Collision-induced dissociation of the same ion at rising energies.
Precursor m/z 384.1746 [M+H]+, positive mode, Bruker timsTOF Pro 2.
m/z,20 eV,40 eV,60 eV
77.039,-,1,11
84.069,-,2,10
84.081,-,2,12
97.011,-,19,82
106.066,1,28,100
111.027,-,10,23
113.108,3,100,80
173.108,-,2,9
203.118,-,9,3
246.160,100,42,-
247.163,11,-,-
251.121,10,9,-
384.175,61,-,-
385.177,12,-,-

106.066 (C7H8N+) becomes the base peak at high energy, while 246.160 (C14H20N3O+) holds that role at low energy.
fragments	246.160 C14H20N3O+, 113.108 C6H13N2+, 111.027 C6H7S+, 106.066 C7H8N+, 97.011 C5H5S+, 84.081 C5H10N+, 77.039 C6H5+
formula	C21H25N3O2S
smiles	O=C(CCc1ccsc1)N1CCN(C2CCN(c3ccccc3)C2=O)CC1
name	1-phenyl-3-{4-[3-(thiophen-3-yl)propanoyl]piperazin-1-yl}pyrrolidin-2-one
